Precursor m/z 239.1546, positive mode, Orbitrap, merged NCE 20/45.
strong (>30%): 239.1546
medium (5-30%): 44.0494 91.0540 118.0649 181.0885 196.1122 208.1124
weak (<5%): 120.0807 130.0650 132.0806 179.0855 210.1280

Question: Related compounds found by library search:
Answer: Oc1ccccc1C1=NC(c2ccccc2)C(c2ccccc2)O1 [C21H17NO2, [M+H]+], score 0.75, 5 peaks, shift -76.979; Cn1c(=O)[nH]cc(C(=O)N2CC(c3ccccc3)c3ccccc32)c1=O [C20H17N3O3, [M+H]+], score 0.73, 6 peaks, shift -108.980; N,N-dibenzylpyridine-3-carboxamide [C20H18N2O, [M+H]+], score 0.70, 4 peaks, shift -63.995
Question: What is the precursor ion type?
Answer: [M+H]+
Question: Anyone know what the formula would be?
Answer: C16H18N2
Question: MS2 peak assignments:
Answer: 118.0649 C8H8N+, 91.0540 C7H7+, 44.0494 C2H6N+
Question: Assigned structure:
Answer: CN1Cc2c(N)cccc2C(c2ccccc2)C1
Question: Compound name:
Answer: Nomifensine
